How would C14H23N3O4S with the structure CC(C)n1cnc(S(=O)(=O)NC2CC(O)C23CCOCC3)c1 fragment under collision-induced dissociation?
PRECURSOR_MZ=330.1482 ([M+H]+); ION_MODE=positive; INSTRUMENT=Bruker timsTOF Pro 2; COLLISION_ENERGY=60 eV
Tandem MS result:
# mass | RelativeIntensity
67.029 | 5.4
77.039 | 28.8
79.053 | 8.2
81.069 | 9.5
87.000 | 6.0
91.053 | 14.2
93.070 | 6.0
95.070 | 4.2
109.075 | 4.8
130.991 | 100.0
148.021 | 6.4
173.037 | 5.8
CCS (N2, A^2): 176.0
